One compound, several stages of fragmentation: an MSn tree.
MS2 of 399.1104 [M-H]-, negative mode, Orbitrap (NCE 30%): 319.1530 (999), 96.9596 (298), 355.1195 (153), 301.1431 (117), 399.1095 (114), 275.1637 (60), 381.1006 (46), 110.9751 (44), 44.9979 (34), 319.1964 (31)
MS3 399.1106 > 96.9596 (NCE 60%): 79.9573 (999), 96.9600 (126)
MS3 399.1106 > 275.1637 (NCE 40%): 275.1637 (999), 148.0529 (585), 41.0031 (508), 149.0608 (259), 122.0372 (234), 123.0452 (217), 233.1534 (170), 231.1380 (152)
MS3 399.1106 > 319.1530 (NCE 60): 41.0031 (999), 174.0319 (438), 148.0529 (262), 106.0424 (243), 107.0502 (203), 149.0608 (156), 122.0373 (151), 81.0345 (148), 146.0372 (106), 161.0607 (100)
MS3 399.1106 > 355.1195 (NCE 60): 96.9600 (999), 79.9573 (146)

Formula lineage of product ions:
C18H23O8S- -(C18H22O4)-> HO4S-
C18H23O8S- -(CO5S)-> C17H23O3-
C18H23O8S- -(O3S)-> C18H23O5-
C18H23O8S- -(CO2)-> C17H23O6S-
1. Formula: C18H24O8S
2. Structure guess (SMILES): CC1CCCC(O)CCCC=Cc2cc(OS(=O)(=O)O)cc(O)c2C(=O)O1
